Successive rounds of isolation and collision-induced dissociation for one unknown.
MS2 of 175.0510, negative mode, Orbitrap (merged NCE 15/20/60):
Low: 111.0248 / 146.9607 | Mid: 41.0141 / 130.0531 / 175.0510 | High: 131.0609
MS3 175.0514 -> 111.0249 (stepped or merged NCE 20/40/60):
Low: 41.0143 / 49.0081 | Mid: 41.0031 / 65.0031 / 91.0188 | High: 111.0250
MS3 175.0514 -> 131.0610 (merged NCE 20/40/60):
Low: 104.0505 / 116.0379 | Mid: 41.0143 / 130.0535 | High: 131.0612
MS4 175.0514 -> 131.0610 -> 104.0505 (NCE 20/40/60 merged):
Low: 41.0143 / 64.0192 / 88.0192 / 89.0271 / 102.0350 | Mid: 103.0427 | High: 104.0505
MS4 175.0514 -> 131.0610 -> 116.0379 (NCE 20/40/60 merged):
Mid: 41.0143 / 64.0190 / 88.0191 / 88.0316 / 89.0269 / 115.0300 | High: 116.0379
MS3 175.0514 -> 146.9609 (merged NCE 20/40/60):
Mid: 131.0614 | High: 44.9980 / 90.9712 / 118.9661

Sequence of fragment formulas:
C9H7N2O2- -(CO2)-> C8H7N2- -(CHN)-> C7H6N-
C9H7N2O2- -(CO2)-> C8H7N2- -(CH3)-> C7H4N2-
PRECURSOR_TYPE:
[M-H]-
Suggest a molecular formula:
C9H8N2O2
Structural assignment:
Cc1ccc2[nH]nc(C(=O)O)c2c1
